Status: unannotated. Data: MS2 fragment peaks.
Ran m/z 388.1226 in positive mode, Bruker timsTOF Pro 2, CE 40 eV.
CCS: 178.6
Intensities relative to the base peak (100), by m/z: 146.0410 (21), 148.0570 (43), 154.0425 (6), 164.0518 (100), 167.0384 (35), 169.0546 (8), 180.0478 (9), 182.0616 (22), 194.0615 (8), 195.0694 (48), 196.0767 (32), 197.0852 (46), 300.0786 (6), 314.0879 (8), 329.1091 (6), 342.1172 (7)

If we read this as [M+H]+, the neutral should be 388.1226 - 1.0073 = 387.1153 Da.
Formula: C20H19ClFN3O2, +0.9 ppm, RDBE 12 (one of 131 candidates at 10 ppm).
Product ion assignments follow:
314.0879 C17H14ClFN3+, loss of C3H6O2
180.0478 C9H7FNO2+, loss of C11H13ClN2
164.0518 C9H7FNO+, loss of C11H13ClN2O
148.0570 C9H7FN+, loss of C11H13ClN2O2
146.0410 C9H5FN+, loss of C11H15ClN2O2
Structure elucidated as CN1CCCN(C(=O)C2CC(=O)Nc3cc(F)ccc32)c2cc(Cl)ccc21; its formula is C20H19ClFN3O2.
